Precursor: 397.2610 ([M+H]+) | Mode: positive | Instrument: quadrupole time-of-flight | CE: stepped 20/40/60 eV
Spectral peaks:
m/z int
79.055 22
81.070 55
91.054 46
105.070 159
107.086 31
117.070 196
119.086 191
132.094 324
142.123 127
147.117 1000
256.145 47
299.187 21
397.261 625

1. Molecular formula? C23H32N4O2
2. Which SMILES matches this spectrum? C12(CCC1)COCCN(C(=O)Nc1ccnn1Cc1ccc(C(C)(C)C)cc1)C2
